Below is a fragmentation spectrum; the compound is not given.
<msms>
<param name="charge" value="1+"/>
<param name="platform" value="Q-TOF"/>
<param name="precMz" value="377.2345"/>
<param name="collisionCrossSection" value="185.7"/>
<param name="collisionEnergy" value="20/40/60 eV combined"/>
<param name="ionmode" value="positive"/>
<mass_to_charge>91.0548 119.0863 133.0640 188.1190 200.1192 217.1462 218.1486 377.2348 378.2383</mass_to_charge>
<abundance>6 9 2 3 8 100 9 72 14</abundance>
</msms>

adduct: [M+H]+
formula: C23H28N4O
groups: amide; benzene ring; pyridine; piperidine
smiles: C(C)(C)(CC(=O)N1CCCC(Cc2nnc3ccccn23)C1)c1ccccc1
